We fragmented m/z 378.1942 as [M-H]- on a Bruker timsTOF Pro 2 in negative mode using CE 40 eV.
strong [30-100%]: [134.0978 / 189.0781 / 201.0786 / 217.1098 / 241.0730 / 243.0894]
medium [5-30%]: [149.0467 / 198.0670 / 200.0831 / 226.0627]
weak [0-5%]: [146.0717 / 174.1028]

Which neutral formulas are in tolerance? C21H25N5O2 (+1.7 ppm), C13H26F5N5O2 (+2.1 ppm), C13H29N7O4S (+3.4 ppm), C16H25F4N5O (+5.2 ppm), C16H23F2N9 (-7.8 ppm); 43 CHNOPSFCl formulas within 10 ppm
Anyone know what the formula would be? C21H25N5O2
Fragmentation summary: 243.0894 C12H11N4O2-; 217.1098 C11H13N4O-; 134.0978 C9H12N-
Detected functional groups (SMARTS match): amide; benzene ring; pyrazole; pyrimidine
Output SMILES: CCc1cccc(C)c1NC(=O)CCc1c(C)nc2c(C(N)=O)cnn2c1C
